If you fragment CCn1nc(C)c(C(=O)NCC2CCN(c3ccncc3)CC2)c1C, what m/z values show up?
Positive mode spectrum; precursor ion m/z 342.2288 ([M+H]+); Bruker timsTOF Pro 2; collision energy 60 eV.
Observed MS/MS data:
<peaks>
79.042[7]
93.058[3]
107.062[14]
108.068[9]
121.077[3]
123.056[100]
133.078[6]
147.093[3]
151.087[33]
161.108[6]
175.124[5]
218.130[7]
</peaks>
Ion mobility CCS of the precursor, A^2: 193.8
